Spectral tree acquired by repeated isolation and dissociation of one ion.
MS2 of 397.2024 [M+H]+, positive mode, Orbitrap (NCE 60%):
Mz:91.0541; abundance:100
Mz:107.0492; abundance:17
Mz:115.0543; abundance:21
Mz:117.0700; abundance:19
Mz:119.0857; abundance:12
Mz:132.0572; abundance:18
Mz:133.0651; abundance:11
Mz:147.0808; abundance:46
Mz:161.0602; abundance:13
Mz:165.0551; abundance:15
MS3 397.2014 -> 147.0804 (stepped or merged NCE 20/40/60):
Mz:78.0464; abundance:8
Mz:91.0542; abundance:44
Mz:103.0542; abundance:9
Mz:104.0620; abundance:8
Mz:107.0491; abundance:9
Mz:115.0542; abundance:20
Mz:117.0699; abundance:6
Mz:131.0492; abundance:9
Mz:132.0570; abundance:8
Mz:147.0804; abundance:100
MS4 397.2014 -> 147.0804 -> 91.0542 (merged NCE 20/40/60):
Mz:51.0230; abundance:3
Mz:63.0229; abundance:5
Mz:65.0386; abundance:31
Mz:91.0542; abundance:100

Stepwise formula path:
C24H29O5+ -(C14H18O4)-> C10H11O+ -(C3H4O)-> C7H7+
{"formula": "C24H28O5", "class": "Linear 1,3-diarylpropanoids / Chalcones and dihydrochalcones", "name": "(E)-3-(4-methoxyphenyl)-1-[2,4,6-trimethoxy-3-(3-methylbut-2-enyl)phenyl]prop-2-en-1-one", "smiles": "COc1ccc(C=CC(=O)c2c(OC)cc(OC)c(CC=C(C)C)c2OC)cc1"}
